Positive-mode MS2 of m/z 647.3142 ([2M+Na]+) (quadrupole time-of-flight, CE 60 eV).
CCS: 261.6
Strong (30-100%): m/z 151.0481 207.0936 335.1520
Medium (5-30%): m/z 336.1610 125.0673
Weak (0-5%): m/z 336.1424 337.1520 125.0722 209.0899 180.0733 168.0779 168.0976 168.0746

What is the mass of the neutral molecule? 312.1620
Assigned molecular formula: C14H24N4O2S
Assign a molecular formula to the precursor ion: C28H48N8NaO4S2+
Deduced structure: CC(=O)NCCNC(=O)NCCc1nc(C(C)(C)C)cs1
